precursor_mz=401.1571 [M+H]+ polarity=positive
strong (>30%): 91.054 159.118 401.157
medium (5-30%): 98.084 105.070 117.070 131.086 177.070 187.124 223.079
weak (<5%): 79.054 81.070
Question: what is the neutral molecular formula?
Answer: C18H28N2O4S2
Question: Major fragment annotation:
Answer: 159.118 C12H15+, 98.084 C5H10N2+, 91.054 C7H7+
Question: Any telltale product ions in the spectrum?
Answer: 91.054 = benzyl/tropylium
Question: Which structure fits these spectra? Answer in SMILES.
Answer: CS(=O)(=O)N1CCCN(S(=O)(=O)c2ccc(C3CCCCC3)cc2)CC1
Question: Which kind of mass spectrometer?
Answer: Bruker timsTOF Pro 2
Question: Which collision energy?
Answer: 20/40/60 eV combined
Question: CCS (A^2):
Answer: 192.4
